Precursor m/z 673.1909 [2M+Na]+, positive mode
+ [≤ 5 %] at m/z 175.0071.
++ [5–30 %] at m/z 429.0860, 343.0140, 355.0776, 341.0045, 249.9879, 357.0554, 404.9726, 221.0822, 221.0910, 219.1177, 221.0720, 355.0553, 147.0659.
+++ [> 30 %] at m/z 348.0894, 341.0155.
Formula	C16H15N5OS
Fragments	348.0894 C16H15N5NaOS+, 175.0071 C7H3N4S+
Rdbe	12
Smiles	CC(Sc1ncnc2[nH]cnc12)C(=O)N1CCc2ccccc21
Instrument	Bruker timsTOF Pro 2
Collision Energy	40 eV
Ccs	239.3
